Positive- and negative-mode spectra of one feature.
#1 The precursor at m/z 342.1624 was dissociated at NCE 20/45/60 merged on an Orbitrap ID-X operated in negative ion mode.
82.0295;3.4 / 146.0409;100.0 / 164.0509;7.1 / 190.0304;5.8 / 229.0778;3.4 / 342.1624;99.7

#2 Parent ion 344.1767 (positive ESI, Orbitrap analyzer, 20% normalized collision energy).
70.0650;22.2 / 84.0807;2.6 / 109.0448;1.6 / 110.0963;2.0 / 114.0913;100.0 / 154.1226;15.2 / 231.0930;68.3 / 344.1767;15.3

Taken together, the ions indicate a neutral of 343.1697 from 342.1624 as [M-H]-, 343.1694 from 344.1767 as [M+H]+.
{"formula": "C19H22FN3O2", "fragments": "from the [M+H]+ precursor, 231.0930 C13H12FN2O+, 154.1226 C9H16NO+, 114.0913 C6H12NO+, 70.0650 C4H8N+", "smiles": "O=C(NCC1CCN1C1CCOCC1)c1cc(F)c2ncccc2c1"}
